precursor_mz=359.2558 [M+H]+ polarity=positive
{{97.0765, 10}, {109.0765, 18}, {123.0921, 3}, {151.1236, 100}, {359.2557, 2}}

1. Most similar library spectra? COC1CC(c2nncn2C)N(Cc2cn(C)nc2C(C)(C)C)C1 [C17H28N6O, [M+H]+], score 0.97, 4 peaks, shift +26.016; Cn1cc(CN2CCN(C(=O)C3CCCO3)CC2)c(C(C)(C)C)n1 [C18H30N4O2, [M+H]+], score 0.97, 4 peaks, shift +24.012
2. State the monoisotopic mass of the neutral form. 358.2481
3. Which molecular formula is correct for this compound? C19H30N6O
4. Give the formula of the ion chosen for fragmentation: C19H31N6O+
5. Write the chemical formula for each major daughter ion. 151.1236 C9H15N2+; 109.0765 C6H9N2+; 97.0765 C5H9N2+
6. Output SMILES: CN1C(=O)CC(CNCc2cn(C)nc2C(C)(C)C)C1c1nccn1C
7. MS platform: Bruker timsTOF Pro 2
8. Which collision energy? stepped 20/40/60 eV
9. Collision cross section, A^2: 190.3
